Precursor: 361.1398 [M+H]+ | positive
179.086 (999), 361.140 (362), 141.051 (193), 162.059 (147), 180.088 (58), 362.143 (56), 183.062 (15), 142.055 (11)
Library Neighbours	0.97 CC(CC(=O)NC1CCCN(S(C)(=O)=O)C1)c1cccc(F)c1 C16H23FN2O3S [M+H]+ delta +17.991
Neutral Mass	360.1319
Formula	C16H22F2N2O3S
Fragments	162.059 C6H12NO2S+; 141.051 C8H7F2+
Smiles	CC(CC(=O)NC1CCCN(S(C)(=O)=O)C1)c1ccc(F)cc1F
Name	3-(2,4-difluorophenyl)-N-(1-methanesulfonylpiperidin-3-yl)butanamide
Instrument	Bruker timsTOF Pro 2
Collision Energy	20 eV
Ccs	176.1
